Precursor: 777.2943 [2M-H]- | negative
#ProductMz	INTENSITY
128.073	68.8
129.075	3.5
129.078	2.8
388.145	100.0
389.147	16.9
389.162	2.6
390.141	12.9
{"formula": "C20H24ClN3O3", "fragments": "128.073 C6H10NO2-", "groups": "carboxylic acid; amide; benzene ring; piperidine; pyrazole; aryl chloride", "smiles": "c1c(-n2nc(C)c(CC(=O)N3CCCCC3C(=O)O)c2C)ccc(C)c1Cl", "name": "1-{2-[1-(3-chloro-4-methylphenyl)-3,5-dimethyl-1H-pyrazol-4-yl]acetyl}piperidine-2-carboxylic acid", "instrument": "Bruker timsTOF Pro 2", "collision_energy": "40 eV", "ccs": "269.3"}
